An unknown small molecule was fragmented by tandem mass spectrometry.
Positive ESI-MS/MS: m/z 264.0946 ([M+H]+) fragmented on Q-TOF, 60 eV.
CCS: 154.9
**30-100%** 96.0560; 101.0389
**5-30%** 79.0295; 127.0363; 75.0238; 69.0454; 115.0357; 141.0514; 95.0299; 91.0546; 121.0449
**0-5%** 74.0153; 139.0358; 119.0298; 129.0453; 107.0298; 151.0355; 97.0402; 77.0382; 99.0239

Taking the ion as [M+H]+, the neutral mass is 264.0946 - 1.0073 = 263.0873 Da.
Accurate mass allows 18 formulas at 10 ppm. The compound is C13H11F2N3O (+1.2 ppm, 9 rings plus double bonds).
With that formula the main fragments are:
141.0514 C8H7F2+, loss of C5H5N3O
139.0358 C8H5F2+, loss of C5H7N3O
127.0363 C7H5F2+, loss of C6H7N3O
121.0449 C8H6F+, loss of C5H6FN3O
115.0357 C6H5F2+, loss of C7H7N3O
101.0389 C8H5+, loss of C5H7F2N3O
96.0560 C4H6N3+, loss of C9H6F2O
91.0546 C7H7+, loss of C6H5F2N3O; benzyl/tropylium
79.0295 C4H3N2+, loss of C9H9F2NO
Structural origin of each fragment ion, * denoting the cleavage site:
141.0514 *CCc1cccc(F)c1F
139.0358 *CCc1cccc(F)c1F
127.0363 *Cc1cccc(F)c1F
115.0357 *c1cccc(F)c1F
Spectrum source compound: O=C(CCc1cccc(F)c1F)Nc1cnccn1, C13H11F2N3O.
